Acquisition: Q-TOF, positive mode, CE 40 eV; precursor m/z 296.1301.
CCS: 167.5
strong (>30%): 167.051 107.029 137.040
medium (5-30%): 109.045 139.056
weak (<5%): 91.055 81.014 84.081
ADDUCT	[M+H]+
FORMULA	C15H18FNO4
SMILES	COCc1cc(C(=O)N2CCC(C)(C(=O)O)C2)ccc1F
